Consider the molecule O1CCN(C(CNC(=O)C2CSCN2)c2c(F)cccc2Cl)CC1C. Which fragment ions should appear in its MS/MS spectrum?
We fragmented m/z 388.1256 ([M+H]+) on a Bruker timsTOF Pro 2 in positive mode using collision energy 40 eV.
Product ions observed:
88.0226 26
102.0918 3
117.0572 2
136.0567 5
137.0635 5
148.0567 2
172.0329 100
184.0333 21
196.0324 2
200.0281 18
230.0203 8
242.0212 4
287.0423 3
